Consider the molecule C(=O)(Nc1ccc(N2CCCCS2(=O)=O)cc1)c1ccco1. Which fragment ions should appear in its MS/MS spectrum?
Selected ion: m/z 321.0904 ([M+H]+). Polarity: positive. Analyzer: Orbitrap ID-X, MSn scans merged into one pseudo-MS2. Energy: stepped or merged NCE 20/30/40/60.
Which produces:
# intense [>30%]
95.0126 [C5H3O2+], 202.0736 [C11H10N2O2+], 228.0894 [C13H12N2O2+], 321.0906 [C15H17N2O4S+]
# moderate [5-30%]
106.0650 [C7H8N+], 107.0602 [C6H7N2+], 109.0520, 133.0759 [C8H9N2+], 145.0758 [C9H9N2+], 241.0971 [C14H13N2O2+], 255.1126 [C15H15N2O2+], 257.1283 [C15H17N2O2+]
